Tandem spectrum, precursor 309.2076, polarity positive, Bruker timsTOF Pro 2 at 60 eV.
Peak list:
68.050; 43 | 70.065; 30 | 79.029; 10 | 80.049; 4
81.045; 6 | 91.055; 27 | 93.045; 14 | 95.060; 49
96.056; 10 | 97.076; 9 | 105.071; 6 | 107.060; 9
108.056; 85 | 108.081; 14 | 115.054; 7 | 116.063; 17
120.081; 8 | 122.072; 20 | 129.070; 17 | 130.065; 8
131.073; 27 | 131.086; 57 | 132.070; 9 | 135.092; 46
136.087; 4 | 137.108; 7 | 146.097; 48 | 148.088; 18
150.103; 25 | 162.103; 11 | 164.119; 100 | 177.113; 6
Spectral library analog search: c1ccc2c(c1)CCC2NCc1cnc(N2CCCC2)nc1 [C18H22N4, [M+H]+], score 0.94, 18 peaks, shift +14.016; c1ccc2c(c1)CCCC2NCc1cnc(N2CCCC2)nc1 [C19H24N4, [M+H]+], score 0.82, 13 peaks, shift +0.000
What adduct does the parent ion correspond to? [M+H]+
Exact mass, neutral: 308.2001
What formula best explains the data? C19H24N4
Annotate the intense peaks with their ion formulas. 164.119 C9H14N3+, 131.086 C10H11+, 108.056 C5H6N3+
Structure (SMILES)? Cc1ccc2c(c1)CCC2NCc1cnc(N2CCCC2)nc1
